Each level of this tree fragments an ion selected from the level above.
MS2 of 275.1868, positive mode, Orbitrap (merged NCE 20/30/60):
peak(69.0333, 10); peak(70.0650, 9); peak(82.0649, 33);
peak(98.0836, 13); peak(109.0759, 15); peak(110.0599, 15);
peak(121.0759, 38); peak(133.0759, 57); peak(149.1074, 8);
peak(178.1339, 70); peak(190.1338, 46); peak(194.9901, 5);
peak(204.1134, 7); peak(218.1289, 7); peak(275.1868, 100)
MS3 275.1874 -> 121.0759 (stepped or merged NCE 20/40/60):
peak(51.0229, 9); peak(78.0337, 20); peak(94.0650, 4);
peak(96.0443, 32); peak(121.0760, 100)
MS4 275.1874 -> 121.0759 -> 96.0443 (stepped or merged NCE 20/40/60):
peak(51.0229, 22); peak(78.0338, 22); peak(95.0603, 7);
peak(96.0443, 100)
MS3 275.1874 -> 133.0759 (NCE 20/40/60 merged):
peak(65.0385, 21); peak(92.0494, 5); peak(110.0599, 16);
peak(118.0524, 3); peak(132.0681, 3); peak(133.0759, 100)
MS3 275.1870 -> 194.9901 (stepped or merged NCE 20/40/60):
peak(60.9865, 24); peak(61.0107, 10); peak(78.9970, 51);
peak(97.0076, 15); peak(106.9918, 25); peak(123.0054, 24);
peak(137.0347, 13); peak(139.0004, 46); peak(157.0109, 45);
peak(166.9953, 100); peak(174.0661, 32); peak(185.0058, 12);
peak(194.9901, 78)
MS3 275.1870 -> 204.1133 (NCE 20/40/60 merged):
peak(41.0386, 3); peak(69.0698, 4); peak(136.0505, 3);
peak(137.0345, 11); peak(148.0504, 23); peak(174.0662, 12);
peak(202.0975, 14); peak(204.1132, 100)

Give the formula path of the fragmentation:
C15H23N4O+ -(C8H14N2O)-> C7H9N2+
C15H23N4O+ -(C7H14N2O)-> C8H9N2+
C15H23N4O+ -(C4H9N)-> C11H14N3O+
- Give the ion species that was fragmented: [M+H]+
- MolecularFormula: C15H22N4O
- Structural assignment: CN1CCN(c2ncccc2CNC(=O)C2CC2)CC1
